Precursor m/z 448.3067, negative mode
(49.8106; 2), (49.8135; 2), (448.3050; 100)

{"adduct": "[M-H]-", "candidate_formulas": "C26H43NO5 (-0.3 ppm), C19H43N7O3S (-1.9 ppm), C27H47NS2 (-2.3 ppm), C27H44FNOS (+2.7 ppm), C19H40FN7O4 (+3.1 ppm); 14 CHNOPSFCl formulas within 5 ppm", "formula": "C26H43NO5", "instrument": "Orbitrap ID-X", "collision_energy": "NCE 20%"}
